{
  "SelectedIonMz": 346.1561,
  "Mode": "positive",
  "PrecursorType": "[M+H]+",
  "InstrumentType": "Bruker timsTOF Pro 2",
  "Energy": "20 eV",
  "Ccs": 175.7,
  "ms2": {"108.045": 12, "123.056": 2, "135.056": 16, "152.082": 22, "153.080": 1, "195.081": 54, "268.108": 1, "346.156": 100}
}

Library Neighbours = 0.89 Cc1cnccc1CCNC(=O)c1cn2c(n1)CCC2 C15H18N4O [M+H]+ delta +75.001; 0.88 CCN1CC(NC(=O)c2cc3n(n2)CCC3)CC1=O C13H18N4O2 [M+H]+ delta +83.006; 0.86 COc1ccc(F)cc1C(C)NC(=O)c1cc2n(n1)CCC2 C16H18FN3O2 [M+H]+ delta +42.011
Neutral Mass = 345.1477
Candidate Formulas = C21H19N3O2 (+3.2 ppm), C13H20F5N3O2 (+3.6 ppm), C18H23ClF3N (+5.0 ppm); 58 CHNOPSFCl formulas within 10 ppm
Formula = C21H19N3O2
Fragments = 195.081 C14H11O+; 152.082 C7H10N3O+; 135.056 C7H7N2O+
Groups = amide, benzene ring, pyrimidine
Smiles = O=C(c1ccccc1Cc1ccccc1)N1CCc2nc[nH]c(=O)c2C1
